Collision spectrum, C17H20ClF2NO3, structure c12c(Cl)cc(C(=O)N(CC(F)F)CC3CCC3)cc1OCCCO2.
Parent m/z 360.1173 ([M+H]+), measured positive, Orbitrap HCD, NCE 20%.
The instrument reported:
m/z 69.0698:10 C5H9+; 157.0051:13 C7H6ClO2+; 185.0366:41 C9H10ClO2+; 211.0160:23 C10H8ClO3+; 274.0448:4 C12H11ClF2NO2+; 292.0553:100 C12H13ClF2NO3+; 360.1173:82 C17H21ClF2NO3+
